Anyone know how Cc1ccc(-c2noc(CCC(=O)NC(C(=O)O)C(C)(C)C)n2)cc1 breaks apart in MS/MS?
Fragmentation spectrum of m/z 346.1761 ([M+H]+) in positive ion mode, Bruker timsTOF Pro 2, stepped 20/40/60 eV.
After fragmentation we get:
Moderate (5-30%) | 133.077 [C8H9N2+] 300.171 [C17H22N3O2+] 86.097 [C5H12N+]
Major (>30%) | 100.040 [C4H6NO2+] 214.108 215.082 [C12H11N2O2+] 168.103 [C9H14NO2+] 187.087 [C11H11N2O+]
